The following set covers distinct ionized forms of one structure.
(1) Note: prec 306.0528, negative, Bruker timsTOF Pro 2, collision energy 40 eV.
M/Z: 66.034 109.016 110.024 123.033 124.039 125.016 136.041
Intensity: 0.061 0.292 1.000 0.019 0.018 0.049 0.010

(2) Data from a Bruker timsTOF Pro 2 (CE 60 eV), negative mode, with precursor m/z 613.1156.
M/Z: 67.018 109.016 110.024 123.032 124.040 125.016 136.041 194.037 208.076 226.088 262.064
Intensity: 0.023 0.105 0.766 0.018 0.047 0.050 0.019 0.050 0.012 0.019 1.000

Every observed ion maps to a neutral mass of 307.0601 from 306.0528 as [M-H]-; 307.0614 from 613.1156 as [2M-H]-.
- Anyone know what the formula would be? C15H14ClNO4
- Peak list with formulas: from the [2M-H]- precursor, 262.064 C14H13ClNO2-; 194.037 C10H9ClNO-; 125.016 C7H6Cl-; 124.040 C6H6NO2-; 110.024 C5H4NO2-
- Annotated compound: 5-{[3-(2-chlorophenyl)propyl]carbamoyl}furan-2-carboxylic acid
- Top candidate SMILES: O=C(O)c1ccc(C(=O)NCCCc2ccccc2Cl)o1
